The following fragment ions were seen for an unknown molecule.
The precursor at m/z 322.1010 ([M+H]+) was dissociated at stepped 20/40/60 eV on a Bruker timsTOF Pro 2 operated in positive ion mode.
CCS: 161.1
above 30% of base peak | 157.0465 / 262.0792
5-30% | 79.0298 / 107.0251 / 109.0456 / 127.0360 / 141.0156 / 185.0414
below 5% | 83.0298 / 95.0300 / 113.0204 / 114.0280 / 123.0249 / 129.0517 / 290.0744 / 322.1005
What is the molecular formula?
C15H13F2N3O3
What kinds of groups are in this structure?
ester, amide, methoxy, benzene ring, aryl fluoride
Structure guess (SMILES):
C(=O)(OC)C(c1cc(F)ccc1F)N(C)C(=O)c1cnccn1
